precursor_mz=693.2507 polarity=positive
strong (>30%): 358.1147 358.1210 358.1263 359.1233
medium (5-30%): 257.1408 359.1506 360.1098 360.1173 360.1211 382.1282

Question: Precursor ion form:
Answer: [2M+Na]+
Question: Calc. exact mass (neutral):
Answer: 335.1304
Question: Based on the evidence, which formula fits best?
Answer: C16H21N3O3S
Question: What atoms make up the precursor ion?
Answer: C32H42N6NaO6S2+
Question: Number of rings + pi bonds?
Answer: 8
Question: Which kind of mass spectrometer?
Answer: Bruker timsTOF Pro 2
Question: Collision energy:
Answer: 40 eV
Question: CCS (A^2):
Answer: 271.8
